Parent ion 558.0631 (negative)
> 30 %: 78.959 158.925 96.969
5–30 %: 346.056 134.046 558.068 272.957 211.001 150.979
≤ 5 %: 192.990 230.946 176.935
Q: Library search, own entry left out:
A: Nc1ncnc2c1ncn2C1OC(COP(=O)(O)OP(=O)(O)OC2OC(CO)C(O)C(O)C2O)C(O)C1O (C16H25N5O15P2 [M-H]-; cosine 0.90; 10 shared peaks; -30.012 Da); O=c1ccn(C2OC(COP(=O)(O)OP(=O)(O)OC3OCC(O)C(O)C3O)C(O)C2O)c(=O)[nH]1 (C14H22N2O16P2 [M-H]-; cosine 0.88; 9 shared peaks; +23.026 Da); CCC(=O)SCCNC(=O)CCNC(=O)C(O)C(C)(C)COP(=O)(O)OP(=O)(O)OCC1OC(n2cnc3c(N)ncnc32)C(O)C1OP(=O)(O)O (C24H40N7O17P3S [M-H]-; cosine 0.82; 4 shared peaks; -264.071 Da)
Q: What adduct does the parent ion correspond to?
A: [M-H]-
Q: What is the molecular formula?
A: C15H23N5O14P2
Q: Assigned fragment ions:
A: 346.056 C10H13N5O7P-, 272.957 C5H7O9P2-, 158.925 HO6P2-, 96.969 H2O4P-, 78.959 O3P-
Q: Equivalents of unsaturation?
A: 8
Q: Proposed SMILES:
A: Nc1ncnc2c1ncn2C1OC(COP(=O)(O)OP(=O)(O)OCC(O)C(O)C(O)C=O)C(O)C1O
Q: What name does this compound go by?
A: Adenosine 5'-diphosphoribose
Q: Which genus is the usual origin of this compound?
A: Phaseolus
Q: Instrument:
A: Orbitrap ID-X, MSn scans merged into one pseudo-MS2
Q: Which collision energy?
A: NCE 20/40/45/60 merged
